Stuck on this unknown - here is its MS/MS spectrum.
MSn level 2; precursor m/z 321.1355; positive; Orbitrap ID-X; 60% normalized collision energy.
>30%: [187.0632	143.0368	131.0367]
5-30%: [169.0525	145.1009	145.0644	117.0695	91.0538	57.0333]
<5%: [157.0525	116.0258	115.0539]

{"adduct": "[M+H]+", "formula": "C17H21ClN2O2", "smiles": "Cc1nn(CC(O)COc2ccc3c(c2)CCC3)c(C)c1Cl", "name": "1-(4-chloro-3,5-dimethyl-1H-pyrazol-1-yl)-3-(2,3-dihydro-1H-inden-5-yloxy)-2-propanol"}
